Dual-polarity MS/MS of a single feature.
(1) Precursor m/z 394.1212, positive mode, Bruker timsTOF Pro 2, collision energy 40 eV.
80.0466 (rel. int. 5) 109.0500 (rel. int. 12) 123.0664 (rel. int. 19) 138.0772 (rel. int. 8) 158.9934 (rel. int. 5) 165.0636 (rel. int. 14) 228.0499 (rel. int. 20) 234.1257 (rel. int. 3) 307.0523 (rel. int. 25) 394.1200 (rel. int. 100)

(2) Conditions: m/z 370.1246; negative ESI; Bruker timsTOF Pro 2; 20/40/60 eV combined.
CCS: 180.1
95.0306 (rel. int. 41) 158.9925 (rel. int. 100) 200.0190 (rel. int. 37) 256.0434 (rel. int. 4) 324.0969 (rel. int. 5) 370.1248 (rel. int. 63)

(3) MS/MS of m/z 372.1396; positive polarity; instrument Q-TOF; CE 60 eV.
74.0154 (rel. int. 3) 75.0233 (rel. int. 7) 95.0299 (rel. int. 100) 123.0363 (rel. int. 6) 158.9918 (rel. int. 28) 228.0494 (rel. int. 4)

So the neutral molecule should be 371.1320 from 394.1212 as [M+Na]+; 371.1319 from 370.1246 as [M-H]-; 371.1323 from 372.1396 as [M+H]+.
Question: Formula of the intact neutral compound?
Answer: C16H22FN3O4S
Question: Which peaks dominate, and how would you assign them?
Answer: from the [M+Na]+ precursor, 307.0523 C12H13FN2NaO3S+; 228.0499 C10H11FNO2S+; 165.0636 C6H10N2NaO2+; 80.0466 C3H7NNa+
Question: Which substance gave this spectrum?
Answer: N-ethyl-2-{[1-(4-fluorobenzenesulfonyl)pyrrolidin-2-yl]formamido}-N-methylacetamide
Question: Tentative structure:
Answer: CCN(C)C(=O)CNC(=O)C1CCCN1S(=O)(=O)c1ccc(F)cc1
